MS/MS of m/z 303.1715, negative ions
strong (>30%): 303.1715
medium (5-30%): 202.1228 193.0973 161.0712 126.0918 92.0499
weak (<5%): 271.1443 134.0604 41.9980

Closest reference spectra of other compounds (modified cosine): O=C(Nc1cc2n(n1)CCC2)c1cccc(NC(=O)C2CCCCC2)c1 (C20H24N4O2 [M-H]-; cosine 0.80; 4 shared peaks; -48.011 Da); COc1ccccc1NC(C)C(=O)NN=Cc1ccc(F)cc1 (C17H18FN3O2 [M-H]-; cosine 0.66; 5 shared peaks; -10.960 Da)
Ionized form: [M-H]-
If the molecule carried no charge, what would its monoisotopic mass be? 304.1787
Formula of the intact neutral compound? C17H24N2O3
Sum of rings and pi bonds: 7
Elucidated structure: COCCNC(=O)c1cccc(NC(=O)C2CCCCC2)c1
Which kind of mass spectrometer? Orbitrap ID-X
Energy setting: NCE 20/45/60 merged
